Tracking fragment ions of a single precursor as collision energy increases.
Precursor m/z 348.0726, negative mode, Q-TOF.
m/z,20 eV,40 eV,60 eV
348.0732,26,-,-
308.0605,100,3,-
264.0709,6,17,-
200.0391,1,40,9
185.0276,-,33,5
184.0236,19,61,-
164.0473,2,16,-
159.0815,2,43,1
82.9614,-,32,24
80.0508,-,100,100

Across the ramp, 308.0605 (C14H14NO5S-) is the base peak at the low end and 80.0508 (C5H6N-) at the high end.
1. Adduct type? [M-H]-
2. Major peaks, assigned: 308.0605 C14H14NO5S-, 200.0391 C8H10NO3S-, 185.0276 C8H9O3S-, 80.0508 C5H6N-
3. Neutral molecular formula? C14H17F2NO5S
4. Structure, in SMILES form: COCc1cc(C(=O)O)cc(S(=O)(=O)NC2(C)CC(F)(F)C2)c1
